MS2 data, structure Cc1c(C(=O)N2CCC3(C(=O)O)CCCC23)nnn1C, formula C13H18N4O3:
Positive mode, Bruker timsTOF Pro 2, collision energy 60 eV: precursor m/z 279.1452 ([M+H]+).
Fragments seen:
(91.055, 100) = C7H7+,
(77.039, 92) = C6H5+,
(120.081, 77) = C8H10N+,
(108.081, 76) = C7H10N+,
(98.060, 59) = C5H8NO+,
(82.066, 55) = C5H8N+,
(80.050, 35) = C5H6N+,
(93.071, 34) = C7H9+,
(110.097, 33) = C7H12N+,
(79.055, 29) = C6H7+,
(122.097, 21) = C8H12N+,
(146.097, 21),
(118.065, 20) = C8H8N+,
(94.066, 19) = C6H8N+,
(97.077, 17),
(134.097, 17)
